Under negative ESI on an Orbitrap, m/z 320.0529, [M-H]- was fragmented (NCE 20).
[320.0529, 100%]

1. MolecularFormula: C13H17ClFNO3S
